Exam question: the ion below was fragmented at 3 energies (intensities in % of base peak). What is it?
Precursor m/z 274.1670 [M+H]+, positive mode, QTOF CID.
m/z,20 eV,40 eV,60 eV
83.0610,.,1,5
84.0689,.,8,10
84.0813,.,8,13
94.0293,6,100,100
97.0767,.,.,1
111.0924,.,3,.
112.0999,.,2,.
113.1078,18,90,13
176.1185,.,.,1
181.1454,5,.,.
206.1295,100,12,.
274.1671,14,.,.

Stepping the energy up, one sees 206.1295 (C11H16N3O+) lose its lead to 94.0293 (C5H4NO+).
Fragment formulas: 206.1295 C11H16N3O+, 113.1078 C6H13N2+, 94.0293 C5H4NO+, 84.0813 C5H10N+
Formula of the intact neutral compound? C14H19N5O
In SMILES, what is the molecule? CCN1CCN(C(=O)c2cc[nH]c2)CC1c1ncc[nH]1
Name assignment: 1-ethyl-2-(1H-imidazol-2-yl)-4-(1H-pyrrole-3-carbonyl)piperazine
